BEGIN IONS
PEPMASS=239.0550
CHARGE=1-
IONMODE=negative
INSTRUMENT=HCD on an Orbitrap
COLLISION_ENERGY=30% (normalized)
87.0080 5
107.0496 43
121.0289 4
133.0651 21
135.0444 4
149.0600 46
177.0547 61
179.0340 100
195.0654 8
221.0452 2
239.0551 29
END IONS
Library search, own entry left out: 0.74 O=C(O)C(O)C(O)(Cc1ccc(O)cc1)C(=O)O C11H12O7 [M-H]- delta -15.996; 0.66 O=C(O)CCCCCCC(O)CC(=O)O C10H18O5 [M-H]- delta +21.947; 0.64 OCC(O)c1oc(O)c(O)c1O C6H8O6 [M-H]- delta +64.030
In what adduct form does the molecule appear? [M-H]-
Formula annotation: C11H12O6
Groups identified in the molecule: carboxylic acid; phenol; alcohol; benzene ring
Top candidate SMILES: O=C(O)CC(O)(Cc1ccc(O)cc1)C(=O)O
Name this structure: Eucomic acid
Family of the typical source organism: Fabaceae
